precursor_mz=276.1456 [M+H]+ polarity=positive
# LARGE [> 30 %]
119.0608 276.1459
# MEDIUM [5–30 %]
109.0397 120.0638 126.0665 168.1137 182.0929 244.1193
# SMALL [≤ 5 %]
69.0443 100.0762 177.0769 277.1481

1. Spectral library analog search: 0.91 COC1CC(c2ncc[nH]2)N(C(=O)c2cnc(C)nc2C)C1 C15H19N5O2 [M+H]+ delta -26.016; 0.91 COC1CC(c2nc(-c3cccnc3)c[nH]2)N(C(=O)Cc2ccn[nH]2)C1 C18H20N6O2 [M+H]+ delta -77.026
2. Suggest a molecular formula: C13H17N5O2
3. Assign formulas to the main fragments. 244.1193 C12H14N5O+; 182.0929 C8H12N3O2+; 168.1137 C8H14N3O+; 119.0608 C7H7N2+; 109.0397 C5H5N2O+
4. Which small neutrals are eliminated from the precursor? CH4O (methanol) to 244.1193
5. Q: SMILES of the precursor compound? COC1CC(c2ncc[nH]2)N(C(=O)c2c[nH]c(C)n2)C1
6. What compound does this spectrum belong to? 4-[(4R)-2-(1H-imidazol-2-yl)-4-methoxypyrrolidine-1-carbonyl]-2-methyl-1H-imidazole
7. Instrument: Bruker timsTOF Pro 2
8. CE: 20 eV
9. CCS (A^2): 163.6
